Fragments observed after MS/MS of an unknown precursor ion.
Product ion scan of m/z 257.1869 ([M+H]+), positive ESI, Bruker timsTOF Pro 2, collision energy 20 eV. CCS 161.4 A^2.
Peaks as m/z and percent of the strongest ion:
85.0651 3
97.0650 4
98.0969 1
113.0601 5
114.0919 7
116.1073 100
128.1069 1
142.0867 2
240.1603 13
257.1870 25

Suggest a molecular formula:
C13H24N2O3
Groups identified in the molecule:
amide; primary amine; morpholine
Compound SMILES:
CC1(C)CN(C(=O)C2(CN)CCOCC2)CCO1
